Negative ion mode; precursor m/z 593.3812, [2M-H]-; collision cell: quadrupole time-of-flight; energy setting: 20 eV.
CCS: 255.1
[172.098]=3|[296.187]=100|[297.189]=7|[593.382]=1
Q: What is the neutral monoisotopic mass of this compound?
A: 297.1940
Q: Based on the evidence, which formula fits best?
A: C16H27NO4
Q: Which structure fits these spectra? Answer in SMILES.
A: O=C(O)CCN(C(=O)CC1CCCCC1)C1CCOCC1
